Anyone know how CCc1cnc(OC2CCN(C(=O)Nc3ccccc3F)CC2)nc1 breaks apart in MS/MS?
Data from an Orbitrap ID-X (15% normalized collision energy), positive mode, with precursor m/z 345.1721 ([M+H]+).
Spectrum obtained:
84.081 (21.0)
110.060 (7.0)
125.071 (56.8)
208.144 (5.5)
219.093 (2.7)
221.108 (100.0)
234.124 (8.1)
345.172 (6.2)
